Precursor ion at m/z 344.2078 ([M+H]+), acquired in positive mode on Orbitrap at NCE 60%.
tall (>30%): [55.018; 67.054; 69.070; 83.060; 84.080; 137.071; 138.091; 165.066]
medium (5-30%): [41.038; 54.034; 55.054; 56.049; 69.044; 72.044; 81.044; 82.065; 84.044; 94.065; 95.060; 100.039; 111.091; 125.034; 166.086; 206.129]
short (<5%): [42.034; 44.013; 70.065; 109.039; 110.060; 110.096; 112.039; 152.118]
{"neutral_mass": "343.2008", "precursor_ion": "C18H26N5O2+", "fragments": "137.071 C7H9N2O+; 84.080 C5H10N+; 55.018 C3H3O+", "diagnostic_ions": "84.080 = tetrahydropyridinium (piperidine type)", "formula": "C18H25N5O2", "rdbe": "9", "groups": "amide, piperidine, pyrazole", "smiles": "O=C(CCc1nc(C2CCCC2)no1)N1CCC(n2cccn2)CC1"}
